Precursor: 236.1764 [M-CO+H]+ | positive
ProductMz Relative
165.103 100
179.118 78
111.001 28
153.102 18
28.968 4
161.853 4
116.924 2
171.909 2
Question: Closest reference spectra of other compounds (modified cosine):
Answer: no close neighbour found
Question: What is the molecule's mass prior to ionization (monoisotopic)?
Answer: 263.1634
Question: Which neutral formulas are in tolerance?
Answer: C7H21N9S (-0.1 ppm), C14H21N3O2 (+2.5 ppm), C9H22ClN7 (+5.8 ppm), C7H18FN9O (+8.4 ppm); 7 CHNOPSFCl formulas within 10 ppm
Question: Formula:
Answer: C14H21N3O2
Question: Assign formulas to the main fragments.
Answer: 179.118 C10H15N2O+, 165.103 C9H13N2O+, 153.102 C8H13N2O+
Question: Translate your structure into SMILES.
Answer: CCOc1cccc(CN2CCCNC(=O)C2C)n1
Question: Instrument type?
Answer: Bruker timsTOF Pro 2
Question: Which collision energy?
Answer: 20/40/60 eV combined
